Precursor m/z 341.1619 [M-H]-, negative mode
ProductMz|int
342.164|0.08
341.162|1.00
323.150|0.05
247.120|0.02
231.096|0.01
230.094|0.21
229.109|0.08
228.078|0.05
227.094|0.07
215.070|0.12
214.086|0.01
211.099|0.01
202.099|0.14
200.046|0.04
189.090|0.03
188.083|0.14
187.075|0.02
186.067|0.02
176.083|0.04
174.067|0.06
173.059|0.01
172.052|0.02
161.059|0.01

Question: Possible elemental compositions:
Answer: C18H22N4O3 (0.0 ppm), C18H25ClF2N2 (+5.1 ppm), C10H27ClN8OS (-7.4 ppm); 47 CHNOPSFCl formulas within 10 ppm
Question: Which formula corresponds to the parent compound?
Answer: C18H22N4O3
Question: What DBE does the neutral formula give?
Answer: 10
Question: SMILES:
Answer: Cc1nn(C)c2[nH]c(=O)c(CCC(=O)NCCc3ccco3)c(C)c12
Question: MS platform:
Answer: Bruker timsTOF Pro 2
Question: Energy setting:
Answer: 20/40/60 eV combined
Question: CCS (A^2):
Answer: 184.1
